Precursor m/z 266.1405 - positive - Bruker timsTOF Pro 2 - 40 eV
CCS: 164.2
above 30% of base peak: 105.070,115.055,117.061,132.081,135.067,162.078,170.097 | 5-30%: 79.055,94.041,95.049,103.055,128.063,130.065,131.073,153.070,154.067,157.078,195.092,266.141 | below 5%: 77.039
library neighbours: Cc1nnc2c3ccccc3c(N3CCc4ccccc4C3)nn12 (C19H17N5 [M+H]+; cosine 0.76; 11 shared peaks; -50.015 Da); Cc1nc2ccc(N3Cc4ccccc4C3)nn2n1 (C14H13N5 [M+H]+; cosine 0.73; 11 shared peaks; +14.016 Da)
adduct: [M+H]+
formula: C15H15N5
diagnostic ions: 77.039 = phenyl
smiles: Cc1nnc2ccc(N3CCc4ccccc4C3)nn12
name: 2-{3-methyl-[1,2,4]triazolo[4,3-b]pyridazin-6-yl}-1,2,3,4-tetrahydroisoquinoline
